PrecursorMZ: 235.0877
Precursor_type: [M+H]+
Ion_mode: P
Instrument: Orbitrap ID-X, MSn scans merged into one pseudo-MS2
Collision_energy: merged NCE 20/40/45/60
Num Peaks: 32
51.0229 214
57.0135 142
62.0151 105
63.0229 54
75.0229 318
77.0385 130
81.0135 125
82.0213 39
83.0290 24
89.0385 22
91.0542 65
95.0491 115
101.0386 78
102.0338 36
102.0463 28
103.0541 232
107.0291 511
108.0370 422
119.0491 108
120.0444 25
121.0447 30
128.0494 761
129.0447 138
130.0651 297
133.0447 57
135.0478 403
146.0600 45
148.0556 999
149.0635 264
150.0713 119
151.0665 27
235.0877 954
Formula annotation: C12H11FN2O2
Give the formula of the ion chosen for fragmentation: C12H12FN2O2+
Which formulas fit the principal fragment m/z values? 107.0291 C7H4F+; 77.0385 C6H5+; 75.0229 C6H3+
What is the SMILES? Cc1cc(C)n(-c2ccc(C(=O)O)cc2F)n1
